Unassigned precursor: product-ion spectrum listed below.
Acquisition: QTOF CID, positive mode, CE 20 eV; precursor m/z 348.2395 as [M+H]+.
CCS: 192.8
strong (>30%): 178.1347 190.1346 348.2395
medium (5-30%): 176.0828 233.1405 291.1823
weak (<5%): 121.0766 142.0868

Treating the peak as [M+H]+ leaves a neutral of 348.2395 - 1.0073 = 347.2322 Da.
Candidate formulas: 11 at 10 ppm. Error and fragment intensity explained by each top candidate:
C18H29N5O2 +0.3 ppm, 100%
C13H30ClN9 +2.7 ppm, 18%
C16H28F3N5 +7.3 ppm, 48%
C18H34FNO2S +8.0 ppm, 37%
The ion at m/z 142.0868 discriminates the candidates: C18H29N5O2 gives C7H12NO2+, while C16H28F3N5 offers no subformula.
Formula C18H29N5O2 matches the most product ion signal (+0.3 ppm, 7 rings plus double bonds).
Peak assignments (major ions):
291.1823 C15H23N4O2+, loss of C3H7N
233.1405 C12H17N4O+, loss of C6H13NO
190.1346 C11H16N3+, loss of C7H14N2O2
178.1347 C10H16N3+, loss of C8H14N2O2
176.0828 C9H10N3O+, loss of C9H20N2O
Substructures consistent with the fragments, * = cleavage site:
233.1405 *C(=O)NCc1ccc(N2CCN(C)CC2)nc1
190.1346 *Cc1ccc(N2CCN(C)CC2)nc1
178.1347 *c1ccc(N2CCN(C)CC2)nc1
Record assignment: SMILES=C(NC(=O)N1CCCC(OC)C1)c1ccc(N2CCN(C)CC2)nc1; formula=C18H29N5O2
